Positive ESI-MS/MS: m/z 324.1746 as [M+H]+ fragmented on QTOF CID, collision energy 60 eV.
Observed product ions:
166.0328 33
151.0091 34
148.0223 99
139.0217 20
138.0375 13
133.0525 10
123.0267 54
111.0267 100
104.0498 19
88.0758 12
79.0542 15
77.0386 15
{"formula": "C16H25N3O2S", "fragments": "166.0328 C8H8NOS+; 151.0091 C7H5NOS+; 148.0223 C8H6NS+; 138.0375 C7H8NS+; 123.0267 C7H7S+; 111.0267 C6H7S+; 88.0758 C4H10NO+; 79.0542 C6H7+", "groups": "tertiary amine; urea; morpholine; thiophene", "smiles": "CC(C)(CNC(=O)N1CCc2sccc2C1)N1CCOCC1", "name": "N-[2-methyl-2-(morpholin-4-yl)propyl]-4H,5H,6H,7H-thieno[3,2-c]pyridine-5-carboxamide"}
